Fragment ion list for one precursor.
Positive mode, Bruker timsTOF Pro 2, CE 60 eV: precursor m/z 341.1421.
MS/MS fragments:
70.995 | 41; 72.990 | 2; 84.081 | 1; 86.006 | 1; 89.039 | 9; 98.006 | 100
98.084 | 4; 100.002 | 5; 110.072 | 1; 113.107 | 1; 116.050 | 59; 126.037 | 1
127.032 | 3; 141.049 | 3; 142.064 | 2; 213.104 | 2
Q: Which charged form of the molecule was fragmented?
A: [M+H]+
Q: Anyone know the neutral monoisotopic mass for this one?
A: 340.1358
Q: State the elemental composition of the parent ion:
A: C18H21N4OS+
Q: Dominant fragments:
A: 116.050 C8H6N+, 98.084 C5H10N2+, 98.006 C4H4NS+, 89.039 C7H5+
Q: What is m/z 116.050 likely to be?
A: C8H6N+
Q: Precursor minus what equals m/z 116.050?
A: C10H15N3OS
Q: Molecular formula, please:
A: C18H20N4OS
Q: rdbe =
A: 11
Q: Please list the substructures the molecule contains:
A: amide; tertiary amine; nitrile; benzene ring; thiazole
Q: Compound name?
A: 4-(2-oxo-2-{4-[(1,3-thiazol-4-yl)methyl]-1,4-diazepan-1-yl}ethyl)benzonitrile
Q: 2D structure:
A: N#Cc1ccc(CC(=O)N2CCCN(Cc3cscn3)CC2)cc1
